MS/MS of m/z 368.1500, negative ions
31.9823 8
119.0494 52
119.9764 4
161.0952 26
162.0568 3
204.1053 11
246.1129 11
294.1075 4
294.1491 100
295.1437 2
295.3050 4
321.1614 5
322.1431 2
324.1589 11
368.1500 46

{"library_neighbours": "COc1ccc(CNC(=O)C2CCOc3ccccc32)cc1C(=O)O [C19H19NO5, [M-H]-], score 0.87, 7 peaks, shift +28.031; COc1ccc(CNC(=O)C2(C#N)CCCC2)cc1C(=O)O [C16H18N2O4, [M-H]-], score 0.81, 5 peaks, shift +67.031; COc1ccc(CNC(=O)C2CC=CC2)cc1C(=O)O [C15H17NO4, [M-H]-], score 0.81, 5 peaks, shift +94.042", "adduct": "[M-H]-", "formula": "C21H23NO5", "fragments": "324.1589 C20H22NO3-; 294.1491 C19H20NO2-; 246.1129 C14H16NO3-; 161.0952 C11H13O-; 119.0494 C8H7O-", "neutral_losses": "CO2 (carbon dioxide) to 324.1589", "smiles": "COc1ccc(CNC(=O)C2(c3ccccc3)CCOCC2)cc1C(=O)O", "instrument": "Bruker timsTOF Pro 2", "collision_energy": "20 eV", "ccs": "193.6"}
